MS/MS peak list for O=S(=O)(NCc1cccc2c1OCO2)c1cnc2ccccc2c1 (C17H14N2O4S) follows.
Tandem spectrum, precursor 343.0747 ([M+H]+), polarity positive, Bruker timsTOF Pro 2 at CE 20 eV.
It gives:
```
130.066, 5 [C9H8N+]
135.045, 6 [C8H7O2+]
146.061, 4
150.056, 100 [C8H8NO2+]
194.028, 12 [C9H8NO2S+]
343.076, 88 [C17H15N2O4S+]
```
Ion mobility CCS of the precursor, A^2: 167.0
